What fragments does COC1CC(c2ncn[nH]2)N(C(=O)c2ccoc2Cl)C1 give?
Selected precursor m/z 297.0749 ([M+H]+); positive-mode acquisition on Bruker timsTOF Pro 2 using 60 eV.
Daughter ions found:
abundant [30-100%]	72.985 [C3H2Cl+],86.964,128.974 [C5H2ClO2+]
less abundant [5-30%]	100.979 [C4H2ClO+]
low abundance [0-5%]	78.035 [C5H4N+],92.998 [C5HO2+],96.056 [C4H6N3+],120.056 [C6H6N3+]
Collision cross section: 161.1
